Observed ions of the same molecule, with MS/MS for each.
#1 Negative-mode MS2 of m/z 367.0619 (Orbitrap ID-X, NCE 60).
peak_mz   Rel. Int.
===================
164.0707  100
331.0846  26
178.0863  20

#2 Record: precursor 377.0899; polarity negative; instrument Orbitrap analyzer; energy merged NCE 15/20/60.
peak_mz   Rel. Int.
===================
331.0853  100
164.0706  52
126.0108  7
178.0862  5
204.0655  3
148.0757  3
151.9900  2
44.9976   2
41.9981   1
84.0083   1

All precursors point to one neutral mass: 332.0925 from 367.0619 as [M+Cl]-, 332.0917 from 377.0899 as [M+HCOO]-.
Formula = C17H17ClN2O3
Fragments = from the [M+HCOO]- precursor, 178.0862 C10H12NO2-; 164.0706 C9H10NO2-; 126.0108 C6H5ClN-
Smiles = O=C(CN1C(=O)C2C3CCC(C3)C2C1=O)Nc1cccc(Cl)c1
